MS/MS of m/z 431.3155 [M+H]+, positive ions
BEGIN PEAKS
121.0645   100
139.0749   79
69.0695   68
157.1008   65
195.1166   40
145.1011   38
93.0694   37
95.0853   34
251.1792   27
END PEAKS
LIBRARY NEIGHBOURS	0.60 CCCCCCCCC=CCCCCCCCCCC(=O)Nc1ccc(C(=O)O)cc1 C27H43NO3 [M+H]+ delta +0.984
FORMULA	C27H42O4
CLASS	Lipids and lipid-like molecules / Prenol lipids
GROUPS	alcohol; steroid-type tetracycle
SMILES	CC1CCC2(OC1)OC1CC3C4CC=C5CC(O)CC(O)C5(C)C4CCC3(C)C1C2C
NAME	(25RS)-Ruscogenin
MAIN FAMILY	Asparagaceae
INSTRUMENT	Orbitrap ID-X
COLLISION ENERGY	60% (normalized)
